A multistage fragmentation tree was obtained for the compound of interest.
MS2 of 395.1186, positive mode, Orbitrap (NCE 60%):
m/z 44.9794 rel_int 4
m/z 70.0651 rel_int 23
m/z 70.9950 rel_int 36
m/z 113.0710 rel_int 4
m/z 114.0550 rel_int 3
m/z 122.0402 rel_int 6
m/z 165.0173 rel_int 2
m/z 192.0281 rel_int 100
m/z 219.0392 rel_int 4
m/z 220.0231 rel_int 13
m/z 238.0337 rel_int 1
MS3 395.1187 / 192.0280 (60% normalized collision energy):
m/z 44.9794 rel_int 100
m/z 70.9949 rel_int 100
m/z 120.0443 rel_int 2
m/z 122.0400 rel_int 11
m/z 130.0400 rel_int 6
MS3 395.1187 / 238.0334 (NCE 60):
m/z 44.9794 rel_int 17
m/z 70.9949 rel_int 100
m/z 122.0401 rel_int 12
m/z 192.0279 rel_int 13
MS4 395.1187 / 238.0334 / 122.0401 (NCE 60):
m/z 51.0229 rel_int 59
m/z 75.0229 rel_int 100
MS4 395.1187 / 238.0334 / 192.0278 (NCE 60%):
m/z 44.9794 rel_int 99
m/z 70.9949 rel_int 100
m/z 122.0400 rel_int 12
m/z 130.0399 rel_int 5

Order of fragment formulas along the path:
C17H20FN4O4S+, minus C7H13N3O4 gives C10H7FNS+
Ion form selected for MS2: [M+H]+. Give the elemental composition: C17H19FN4O4S. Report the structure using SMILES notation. C(C(=O)NC(CCCNC(N)=O)C(=O)O)c1csc(-c2ccccc2F)n1.
